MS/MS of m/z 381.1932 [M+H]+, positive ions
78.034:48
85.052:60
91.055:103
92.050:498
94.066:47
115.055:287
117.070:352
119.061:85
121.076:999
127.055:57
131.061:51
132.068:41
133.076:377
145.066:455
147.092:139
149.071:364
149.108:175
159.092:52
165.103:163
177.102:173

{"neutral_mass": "380.1848", "formula": "C21H24N4O3", "fragments": "149.108 C9H13N2+, 149.071 C8H9N2O+, 145.066 C10H9O+, 133.076 C8H9N2+, 121.076 C7H9N2+, 117.070 C9H9+, 115.055 C9H7+, 92.050 C6H6N+", "rdbe": "12", "name": "3-[1-(1-benzofuran-2-yl)ethyl]-1-{[2-(morpholin-4-yl)pyridin-3-yl]methyl}urea", "smiles": "CC(NC(=O)NCc1cccnc1N1CCOCC1)c1cc2ccccc2o1", "instrument": "Bruker timsTOF Pro 2", "collision_energy": "60 eV", "ccs": "186.4"}
